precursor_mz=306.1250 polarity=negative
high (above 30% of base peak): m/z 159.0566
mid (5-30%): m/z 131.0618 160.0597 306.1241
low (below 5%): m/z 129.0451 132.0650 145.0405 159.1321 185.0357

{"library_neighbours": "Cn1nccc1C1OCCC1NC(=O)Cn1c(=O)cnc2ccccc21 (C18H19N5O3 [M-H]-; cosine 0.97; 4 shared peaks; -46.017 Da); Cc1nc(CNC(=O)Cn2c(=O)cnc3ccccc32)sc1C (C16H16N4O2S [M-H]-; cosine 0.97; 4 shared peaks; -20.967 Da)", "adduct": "[M-H]-", "formula": "C18H17N3O2", "fragments": "159.0566 C9H7N2O-, 145.0405 C8H5N2O-, 131.0618 C8H7N2-", "smiles": "Cc1cc(C)cc(NC(=O)Cn2c(=O)cnc3ccccc32)c1", "instrument": "Bruker timsTOF Pro 2", "collision_energy": "20 eV", "ccs": "178.0"}
